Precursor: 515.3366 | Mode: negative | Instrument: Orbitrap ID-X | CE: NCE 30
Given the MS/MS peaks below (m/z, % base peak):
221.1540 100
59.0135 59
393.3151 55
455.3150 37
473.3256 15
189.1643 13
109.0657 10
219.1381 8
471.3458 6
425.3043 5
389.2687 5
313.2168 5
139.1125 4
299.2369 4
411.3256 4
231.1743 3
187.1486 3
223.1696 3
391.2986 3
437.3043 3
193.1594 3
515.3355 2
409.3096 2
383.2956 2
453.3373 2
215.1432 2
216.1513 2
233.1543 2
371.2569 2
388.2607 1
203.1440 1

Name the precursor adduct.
[M-H]-
Assigned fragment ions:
473.3256 C29H45O5-; 455.3150 C29H43O4-; 393.3151 C28H41O-; 221.1540 C14H21O2-; 59.0135 C2H3O2-
What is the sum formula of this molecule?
C31H48O6
Q: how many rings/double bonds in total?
8
Likely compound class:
Steroids and steroid derivatives / Steroid esters
Name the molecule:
fusidic acid
Predicted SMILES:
CC(=O)OC1CC2(C)C(CC(O)C3C4(C)CCC(O)C(C)C4CCC32C)C1=C(CCC=C(C)C)C(=O)O
Which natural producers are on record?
Escherichia coli
